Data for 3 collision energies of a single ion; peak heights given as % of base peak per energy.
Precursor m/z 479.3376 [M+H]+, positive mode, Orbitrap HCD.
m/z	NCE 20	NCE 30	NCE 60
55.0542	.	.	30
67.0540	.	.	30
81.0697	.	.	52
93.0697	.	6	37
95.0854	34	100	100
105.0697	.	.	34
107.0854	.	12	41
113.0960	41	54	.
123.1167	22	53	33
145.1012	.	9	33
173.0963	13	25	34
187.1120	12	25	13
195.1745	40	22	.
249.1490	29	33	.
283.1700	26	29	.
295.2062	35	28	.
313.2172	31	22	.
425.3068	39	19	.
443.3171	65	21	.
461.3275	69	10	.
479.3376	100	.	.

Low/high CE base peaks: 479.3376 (C28H47O6+) / 95.0854 (C7H11+).
FRAGMENTS: 461.3275 C28H45O5+, 443.3171 C28H43O4+, 425.3068 C28H41O3+, 313.2172 C21H29O2+, 295.2062 C21H27O+, 283.1700 C19H23O2+, 249.1490 C15H21O3+, 195.1745 C13H23O+
FORMULA: C28H46O6
CLASS: Steroids and steroid derivatives / Bile acids, alcohols and derivatives
SMILES: CC(C)C(C)CC(O)C(C)(O)C1CCC2(O)C3=CC(=O)C4CC(O)C(O)CC4(C)C3CCC12C
MAIN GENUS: Polyporus
